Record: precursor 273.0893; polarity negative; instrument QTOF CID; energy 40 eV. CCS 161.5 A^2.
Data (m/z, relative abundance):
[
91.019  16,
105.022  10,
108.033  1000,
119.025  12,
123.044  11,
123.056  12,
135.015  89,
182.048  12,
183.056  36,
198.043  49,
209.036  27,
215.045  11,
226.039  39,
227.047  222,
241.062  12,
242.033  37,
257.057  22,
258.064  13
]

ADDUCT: [M-H]-
NEUTRAL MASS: 274.0954
PRECURSOR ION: C14H13N2O4-
FRAGMENTS: 227.047 C12H7N2O3-, 198.043 C11H6N2O2-, 108.033 C5H4N2O-
FORMULA: C14H14N2O4
RDBE: 9
GROUPS: amide; phenol; methoxy; benzene ring; pyridine
SMILES: c1c(OC)ccc(C(=O)Nc2cnccc2OC)c1O
